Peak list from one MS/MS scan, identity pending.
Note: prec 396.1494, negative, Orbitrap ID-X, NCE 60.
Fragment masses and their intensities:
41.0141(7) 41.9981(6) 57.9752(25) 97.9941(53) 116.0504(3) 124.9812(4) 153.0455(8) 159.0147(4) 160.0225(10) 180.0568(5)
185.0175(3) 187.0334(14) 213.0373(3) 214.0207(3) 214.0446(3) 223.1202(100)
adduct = [M-H]-
formula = C20H23N5O2S
groups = amide, nitrile, urea, benzene ring, piperidine, thiazole
smiles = CN(C)C(=O)N1CCC(C(=O)Nc2ncc(Cc3ccc(C#N)cc3)s2)CC1
